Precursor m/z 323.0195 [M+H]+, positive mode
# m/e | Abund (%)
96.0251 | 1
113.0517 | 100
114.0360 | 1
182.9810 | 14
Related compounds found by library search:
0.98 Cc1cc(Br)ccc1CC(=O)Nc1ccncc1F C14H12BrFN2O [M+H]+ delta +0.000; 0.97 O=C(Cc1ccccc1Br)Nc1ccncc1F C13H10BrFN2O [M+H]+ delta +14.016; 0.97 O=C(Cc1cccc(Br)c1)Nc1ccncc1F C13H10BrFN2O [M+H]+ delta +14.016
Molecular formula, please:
C14H12BrFN2O
MS2 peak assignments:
113.0517 C5H6FN2+
Groups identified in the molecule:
amide; benzene ring; pyridine; aryl fluoride; aryl bromide
Structure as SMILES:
Cc1c(Br)cccc1CC(=O)Nc1ccncc1F
Which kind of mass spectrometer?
Bruker timsTOF Pro 2
CE:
40 eV
Collision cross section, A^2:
166.2
